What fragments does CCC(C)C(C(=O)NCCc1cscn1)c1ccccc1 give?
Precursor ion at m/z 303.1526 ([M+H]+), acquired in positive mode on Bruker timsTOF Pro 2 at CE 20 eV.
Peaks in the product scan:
# >30%
105.0708 129.0490 [C5H9N2S+] 147.1178 [C11H15+] 303.1531 [C17H23N2OS+]
# 5-30%
91.0554 [C7H7+] 112.0226 [C5H6NS+] 285.1429 [C17H21N2S+]
